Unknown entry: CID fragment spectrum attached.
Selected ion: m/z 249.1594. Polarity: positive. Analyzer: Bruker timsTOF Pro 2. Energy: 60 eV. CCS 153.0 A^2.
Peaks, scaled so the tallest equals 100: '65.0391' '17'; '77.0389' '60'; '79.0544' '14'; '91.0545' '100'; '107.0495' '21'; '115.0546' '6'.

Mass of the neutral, [M+H]+ basis: 249.1594 - 1.0073 = 248.1521 Da
Of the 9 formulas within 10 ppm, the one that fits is C14H20N2O2 (-1.4 ppm, RDBE 6).
Explained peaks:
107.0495 C7H7O+, loss of C7H14N2O
91.0545 C7H7+, loss of C7H14N2O2; benzyl/tropylium
79.0544 C6H7+, loss of C8H14N2O2
77.0389 C6H5+, loss of C8H16N2O2; phenyl
65.0391 C5H5+, loss of C9H16N2O2
Bond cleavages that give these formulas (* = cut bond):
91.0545 *Cc1ccccc1*
79.0544 *c1ccccc1*
77.0389 *c1ccccc1*
Hence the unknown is CCOc1ccccc1CNC1CCC(=O)NC1, corresponding to C14H20N2O2.
